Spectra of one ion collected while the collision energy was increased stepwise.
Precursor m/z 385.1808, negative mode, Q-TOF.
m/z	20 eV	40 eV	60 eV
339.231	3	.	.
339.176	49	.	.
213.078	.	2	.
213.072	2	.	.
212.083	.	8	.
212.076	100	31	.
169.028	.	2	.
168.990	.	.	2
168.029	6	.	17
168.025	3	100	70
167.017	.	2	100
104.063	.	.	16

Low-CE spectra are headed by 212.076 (C10H14NO2S-); high-CE spectra are headed by 167.017 (C8H7O2S-).
adduct	[M+HCOO]-
fragments	339.176 C17H27N2O3S-; 212.076 C10H14NO2S-; 168.025 C8H8O2S-; 167.017 C8H7O2S-; 104.063 C8H8-
formula	C17H28N2O3S
smiles	CC(C(=O)NC(C)C(C)(C)C)c1ccc(S(=O)(=O)N(C)C)cc1
